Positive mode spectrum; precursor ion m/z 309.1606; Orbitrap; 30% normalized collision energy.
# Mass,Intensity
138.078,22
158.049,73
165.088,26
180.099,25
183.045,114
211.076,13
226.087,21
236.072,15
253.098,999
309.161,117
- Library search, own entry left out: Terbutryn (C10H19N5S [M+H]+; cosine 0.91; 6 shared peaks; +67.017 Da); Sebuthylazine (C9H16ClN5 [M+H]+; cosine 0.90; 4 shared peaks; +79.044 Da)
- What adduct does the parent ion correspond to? [M+H]+
- Neutral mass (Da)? 308.1532
- Formulas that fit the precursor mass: C12H20N8S (+0.5 ppm), C9H21FN8OS (-3.2 ppm), C16H24ClF3 (+4.7 ppm), C11H24N4O4S (+4.9 ppm); 15 CHNOPSFCl formulas within 5 ppm
- Formula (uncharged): C12H20N8S
- Can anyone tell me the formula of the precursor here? C12H21N8S+
- MS2 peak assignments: 253.098 C8H13N8S+
- Give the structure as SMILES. c1(SC)ncn(-c2nc(NCC)nc(NC(C)(C)C)n2)n1
- Compound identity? N2-TERT-BUTYL-N4-ETHYL-6-[3-(METHYLSULFANYL)-1H-1,2,4-TRIAZOL-1-YL]-1,3,5-TRIAZINE-2,4-DIAMINE
